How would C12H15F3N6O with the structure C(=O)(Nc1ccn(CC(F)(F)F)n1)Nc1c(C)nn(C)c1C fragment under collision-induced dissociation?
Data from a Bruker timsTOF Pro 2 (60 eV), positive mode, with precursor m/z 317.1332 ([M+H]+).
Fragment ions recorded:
peaks <- data.frame(MZ = c(166.0594, 152.0827, 146.0534, 137.0589, 136.0515, 135.0557, 124.0876, 122.0359, 121.0402, 111.0559, 110.0842, 109.0768, 109.0644, 107.0608, 96.0561, 95.0608, 83.0614, 83.0488, 82.0661, 80.0504),
  ab = c(14, 100, 15, 32, 13, 6, 12, 10, 9, 11, 16, 25, 8, 9, 26, 16, 57, 22, 8, 12),
  label = c("C5H7F3N3+", "C7H10N3O+", NA, NA, "C6H6N3O+", "C7H7N2O+", NA, "C5H4N3O+", "C6H5N2O+", NA, NA, NA, NA, "C6H7N2+", "C4H6N3+", "C5H7N2+", "C4H7N2+", NA, NA, NA))
